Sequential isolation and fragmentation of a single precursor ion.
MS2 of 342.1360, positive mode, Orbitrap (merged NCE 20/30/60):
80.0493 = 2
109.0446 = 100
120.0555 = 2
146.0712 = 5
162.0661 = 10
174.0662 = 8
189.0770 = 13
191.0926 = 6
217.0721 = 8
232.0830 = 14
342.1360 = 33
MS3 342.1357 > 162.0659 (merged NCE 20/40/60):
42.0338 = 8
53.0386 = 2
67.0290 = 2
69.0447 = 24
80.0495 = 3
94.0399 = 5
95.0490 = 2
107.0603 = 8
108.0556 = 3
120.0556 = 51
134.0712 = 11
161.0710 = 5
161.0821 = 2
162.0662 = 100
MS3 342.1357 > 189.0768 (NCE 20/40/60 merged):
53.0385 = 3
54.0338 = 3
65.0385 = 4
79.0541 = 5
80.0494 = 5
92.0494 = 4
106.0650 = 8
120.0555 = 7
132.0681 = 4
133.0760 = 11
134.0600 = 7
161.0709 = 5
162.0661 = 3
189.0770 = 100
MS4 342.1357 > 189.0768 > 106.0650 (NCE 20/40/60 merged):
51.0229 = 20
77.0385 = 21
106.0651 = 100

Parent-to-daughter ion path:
C17H17FN5O2+ -(C9H9FN2O)-> C8H8N3O+
C17H17FN5O2+ -(C8H8FNO)-> C9H9N4O+ -(C2HN3O)-> C7H8N+
{"adduct": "[M+H]+", "formula": "C17H16FN5O2", "smiles": "O=C(NCc1ccc(F)cc1)N1CCc2nc3cc[nH]n3c(=O)c2C1", "name": "N-(4-fluorobenzyl)-9-oxo-1,5,6,9-tetrahydropyrazolo[1,5-a]pyrido[4,3-d]pyrimidine-7(8H)-carboxamide"}
